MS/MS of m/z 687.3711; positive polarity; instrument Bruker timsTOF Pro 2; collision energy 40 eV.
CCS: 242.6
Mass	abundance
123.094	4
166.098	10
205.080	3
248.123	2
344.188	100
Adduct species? [2M+H]+. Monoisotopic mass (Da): 343.1808. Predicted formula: C18H22FN5O. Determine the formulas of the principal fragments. 344.188 C18H23FN5O+. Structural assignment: CCN(Cc1ccc(C#N)cc1F)C(=O)NC(C)c1cnn(C)c1C.
